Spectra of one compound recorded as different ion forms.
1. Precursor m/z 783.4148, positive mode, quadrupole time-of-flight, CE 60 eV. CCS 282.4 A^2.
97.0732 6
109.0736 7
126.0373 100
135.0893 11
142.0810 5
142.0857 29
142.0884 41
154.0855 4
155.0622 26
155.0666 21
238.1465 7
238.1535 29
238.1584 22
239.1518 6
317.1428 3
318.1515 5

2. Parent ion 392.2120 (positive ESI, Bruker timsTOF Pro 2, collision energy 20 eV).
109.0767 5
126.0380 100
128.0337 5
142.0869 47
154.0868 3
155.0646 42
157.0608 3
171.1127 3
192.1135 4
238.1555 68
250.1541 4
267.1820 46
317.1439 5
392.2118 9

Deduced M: 391.2038 from 783.4148 as [2M+H]+, 391.2047 from 392.2120 as [M+H]+.
{"formula": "C19H29N5O2S", "fragments": "from the [M+H]+ precursor, 267.1820 C13H23N4O2+; 238.1555 C12H20N3O2+; 155.0646 C7H11N2S+; 142.0869 C7H12NO2+; 126.0380 C6H8NS+", "smiles": "COCCN1C(=O)CC(CNCc2sc(C)nc2C)C1c1cnn(C)c1C"}
